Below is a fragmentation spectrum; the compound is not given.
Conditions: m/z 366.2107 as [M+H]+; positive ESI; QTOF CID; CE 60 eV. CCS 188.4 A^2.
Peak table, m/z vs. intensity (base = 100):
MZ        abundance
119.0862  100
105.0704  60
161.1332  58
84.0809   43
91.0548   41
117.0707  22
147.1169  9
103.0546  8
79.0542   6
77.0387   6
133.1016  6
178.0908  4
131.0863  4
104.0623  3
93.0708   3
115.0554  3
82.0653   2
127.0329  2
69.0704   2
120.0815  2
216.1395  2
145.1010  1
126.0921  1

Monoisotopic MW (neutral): 365.2025. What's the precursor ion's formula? C20H32NO3S+. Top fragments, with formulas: 161.1332 C12H17+, 119.0862 C9H11+, 105.0704 C8H9+, 91.0548 C7H7+, 84.0809 C5H10N+. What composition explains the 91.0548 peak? C7H7+. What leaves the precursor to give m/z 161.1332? C8H15NO3S. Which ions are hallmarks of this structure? 91.0548 = benzyl/tropylium; 84.0809 = tetrahydropyridinium (piperidine type); 77.0387 = phenyl. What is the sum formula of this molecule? C20H31NO3S. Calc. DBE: 6. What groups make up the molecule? amide; benzene ring; piperidine. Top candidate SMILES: CC(C)Cc1cccc(C(C)C(=O)N2CCC(S(=O)(=O)CC)CC2)c1.
